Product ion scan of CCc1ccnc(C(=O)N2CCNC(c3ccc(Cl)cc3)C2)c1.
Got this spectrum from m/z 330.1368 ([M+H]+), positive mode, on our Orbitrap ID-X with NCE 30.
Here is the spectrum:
124.0755(6)
133.0759(3) = C8H9N2+
152.0704(5)
177.1021(100) = C10H13N2O+
180.0573(3) = C10H11ClN+
312.1260(11) = C18H19ClN3+
